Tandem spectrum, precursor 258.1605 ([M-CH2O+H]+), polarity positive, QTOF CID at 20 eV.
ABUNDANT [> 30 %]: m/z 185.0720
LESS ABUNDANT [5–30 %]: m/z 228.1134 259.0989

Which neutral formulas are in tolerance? C8H23ClFN7O (+0.4 ppm), C9H21N9S (-1.0 ppm), C16H21N3O2 (+1.4 ppm), C13H22FN3O3 (-2.5 ppm); 14 CHNOPSFCl formulas within 10 ppm. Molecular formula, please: C16H21N3O2. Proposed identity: N-[1-(2-hydroxyethyl)-3-phenyl-1H-pyrazol-5-yl]-3-methylbutanamide. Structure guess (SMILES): CC(C)CC(=O)Nc1cc(-c2ccccc2)nn1CCO.
